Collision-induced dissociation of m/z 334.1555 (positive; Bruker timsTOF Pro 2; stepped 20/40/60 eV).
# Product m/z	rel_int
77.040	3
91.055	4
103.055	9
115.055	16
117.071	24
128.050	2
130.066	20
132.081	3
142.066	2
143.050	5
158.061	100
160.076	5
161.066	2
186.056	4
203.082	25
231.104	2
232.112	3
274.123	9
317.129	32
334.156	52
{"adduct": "[M+H]+", "formula": "C20H19N3O2", "smiles": "Cn1cc(C(=O)N2CCc3c(cccc3C(N)=O)C2)c2ccccc21"}
